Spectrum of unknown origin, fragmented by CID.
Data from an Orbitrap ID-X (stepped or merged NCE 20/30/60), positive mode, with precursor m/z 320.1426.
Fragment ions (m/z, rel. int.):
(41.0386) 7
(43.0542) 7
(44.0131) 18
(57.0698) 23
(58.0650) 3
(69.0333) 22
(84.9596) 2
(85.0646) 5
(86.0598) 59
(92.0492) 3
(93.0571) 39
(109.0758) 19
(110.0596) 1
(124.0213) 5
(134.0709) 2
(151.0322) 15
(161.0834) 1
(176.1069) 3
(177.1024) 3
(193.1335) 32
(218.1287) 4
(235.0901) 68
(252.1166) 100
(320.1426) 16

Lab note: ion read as [M+H]+, so M = 320.1426 - 1.0073 = 319.1353 Da.
Candidate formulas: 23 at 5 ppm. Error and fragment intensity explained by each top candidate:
C16H21N3O2S -0.4 ppm, 100%
C15H23ClFNO3 +0.9 ppm, 84%
C14H23FNO4P +1.4 ppm, 85%
C9H18FN9OS +4.4 ppm, 100%
Coverage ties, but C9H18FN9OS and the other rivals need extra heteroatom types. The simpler C16H21N3O2S is right (-0.4 ppm; RDBE 8).
Candidate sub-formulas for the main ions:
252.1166 C12H18N3OS+, loss of C4H4O
235.0901 C12H15N2OS+, loss of C4H7NO
193.1335 C11H17N2O+, loss of C5H5NOS
93.0571 C6H7N+, loss of C10H15N2O2S
86.0598 C4H8NO+, loss of C12H14N2OS
In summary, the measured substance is CC(C)CC(=O)Nc1ccc(NC(=S)NC(=O)C2CC2)cc1, of composition C16H21N3O2S.
